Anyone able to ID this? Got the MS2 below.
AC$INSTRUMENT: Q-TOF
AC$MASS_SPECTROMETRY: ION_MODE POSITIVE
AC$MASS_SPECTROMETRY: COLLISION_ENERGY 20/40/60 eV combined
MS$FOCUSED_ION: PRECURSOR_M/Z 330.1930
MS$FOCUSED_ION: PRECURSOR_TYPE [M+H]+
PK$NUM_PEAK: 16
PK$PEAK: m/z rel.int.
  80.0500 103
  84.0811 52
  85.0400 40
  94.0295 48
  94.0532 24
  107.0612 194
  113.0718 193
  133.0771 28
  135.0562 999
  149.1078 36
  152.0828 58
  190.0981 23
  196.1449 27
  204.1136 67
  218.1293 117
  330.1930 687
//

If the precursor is [M+H]+, then M = 330.1930 - 1.0073 = 329.1857 Da.
Accurate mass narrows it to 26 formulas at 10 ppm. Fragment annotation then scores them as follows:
C17H23N5O2 +1.7 ppm, 87%
C14H24FN5O3 -1.8 ppm, 88%
C15H28N3O3P -3.4 ppm, 87%
C14H27N5O2S -8.6 ppm, 87%
Coverage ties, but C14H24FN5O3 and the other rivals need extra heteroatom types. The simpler C17H23N5O2 is right (+1.7 ppm; RDBE 9).
Here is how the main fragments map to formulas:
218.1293 C12H16N3O+, loss of C5H8N2O
204.1136 C11H14N3O+, loss of C6H10N2O
152.0828 C7H10N3O+, loss of C10H14N2O
135.0562 C7H7N2O+, loss of C10H17N3O
113.0718 C5H9N2O+, loss of C12H15N3O
107.0612 C6H7N2+, loss of C11H17N3O2
94.0295 C5H4NO+, loss of C12H20N4O
84.0811 C5H10N+, loss of C12H14N4O2
80.0500 C5H6N+, loss of C12H18N4O2
Annotated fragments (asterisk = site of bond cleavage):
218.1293 *C1CCCC1NC(=O)c1cnc(C)nc1C
152.0828 *NC(=O)c1cnc(C)nc1C
135.0562 *C(=O)c1cnc(C)nc1C
113.0718 *Oc1cnn(CC)c1
Spectrum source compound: CCn1cc(OC2CCCC2NC(=O)c2cnc(C)nc2C)cn1, C17H23N5O2.
